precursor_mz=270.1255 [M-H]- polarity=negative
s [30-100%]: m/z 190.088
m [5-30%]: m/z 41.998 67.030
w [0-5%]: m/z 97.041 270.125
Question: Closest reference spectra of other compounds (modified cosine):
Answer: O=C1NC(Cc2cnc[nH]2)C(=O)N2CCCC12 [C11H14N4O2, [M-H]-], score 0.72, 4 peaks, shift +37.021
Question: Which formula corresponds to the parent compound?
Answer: C15H17N3O2
Question: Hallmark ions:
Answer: 41.998 = cyanate
Question: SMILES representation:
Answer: CC1(C)COc2ccc(C(=O)NCc3ccn[nH]3)cc21
Question: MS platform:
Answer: Orbitrap ID-X
Question: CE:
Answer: NCE 30
